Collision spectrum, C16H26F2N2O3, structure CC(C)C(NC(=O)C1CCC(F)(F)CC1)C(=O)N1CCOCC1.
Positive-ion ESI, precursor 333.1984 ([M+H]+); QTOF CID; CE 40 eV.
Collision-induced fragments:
strong (>30%): 72.082 88.076 99.061 119.067
medium (5-30%): 147.062 198.129 218.135
weak (<5%): 70.066 79.055
